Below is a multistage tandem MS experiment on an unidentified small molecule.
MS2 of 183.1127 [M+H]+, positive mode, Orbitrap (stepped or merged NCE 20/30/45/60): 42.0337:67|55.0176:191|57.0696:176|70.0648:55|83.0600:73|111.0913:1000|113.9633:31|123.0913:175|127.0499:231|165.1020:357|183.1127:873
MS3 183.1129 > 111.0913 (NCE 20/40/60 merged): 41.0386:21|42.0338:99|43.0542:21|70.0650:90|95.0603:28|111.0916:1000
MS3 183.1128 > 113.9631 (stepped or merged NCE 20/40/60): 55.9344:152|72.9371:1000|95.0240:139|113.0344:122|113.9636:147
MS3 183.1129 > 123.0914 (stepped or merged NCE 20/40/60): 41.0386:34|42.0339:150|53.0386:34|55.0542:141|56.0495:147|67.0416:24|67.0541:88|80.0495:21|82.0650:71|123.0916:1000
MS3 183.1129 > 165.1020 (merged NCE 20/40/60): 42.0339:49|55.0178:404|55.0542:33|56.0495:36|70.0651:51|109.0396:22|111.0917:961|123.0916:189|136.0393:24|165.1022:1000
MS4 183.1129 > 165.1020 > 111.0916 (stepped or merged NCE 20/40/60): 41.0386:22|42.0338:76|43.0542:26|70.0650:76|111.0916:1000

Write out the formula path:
C9H15N2O2+ -(C3H4O2)-> C6H11N2+
C9H15N2O2+ -(C2H4O2)-> C7H11N2+
C9H15N2O2+ -(H2O)-> C9H13N2O+ -(C3H2O)-> C6H11N2+
Based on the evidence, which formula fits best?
C9H14N2O2
Can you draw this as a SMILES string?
Cc1c(C)nn(CCC(=O)O)c1C
What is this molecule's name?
3-(3,4,5-trimethyl-1H-pyrazol-1-yl)propanoic acid
